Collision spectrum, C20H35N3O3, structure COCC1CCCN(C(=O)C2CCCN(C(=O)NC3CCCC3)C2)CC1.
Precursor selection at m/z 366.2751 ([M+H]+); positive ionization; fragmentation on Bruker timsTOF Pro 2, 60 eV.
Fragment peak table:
strong (>30%): 84.081 [C5H10N+] 95.086 [C7H11+] 110.097 [C7H12N+] 112.112 [C7H14N+] 144.139 [C8H18NO+]
medium (5-30%): 67.055 [C5H7+] 70.066 [C4H8N+] 93.070 [C7H9+] 96.082 [C6H10N+] 102.055 112.076 [C6H10NO+] 124.112 [C8H14N+] 138.092 [C8H12NO+] 156.139 [C9H18NO+] 170.118 [C9H16NO2+] 226.181 [C13H24NO2+]
